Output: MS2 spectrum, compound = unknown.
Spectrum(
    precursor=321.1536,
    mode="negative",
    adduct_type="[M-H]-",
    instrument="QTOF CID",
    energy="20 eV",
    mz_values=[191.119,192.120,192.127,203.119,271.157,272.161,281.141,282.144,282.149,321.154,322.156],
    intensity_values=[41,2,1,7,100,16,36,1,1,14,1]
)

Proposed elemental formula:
C16H20F2N4O
Any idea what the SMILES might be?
CC(C)(C)NC(=O)c1ccc(NCc2nccn2C(F)F)cc1
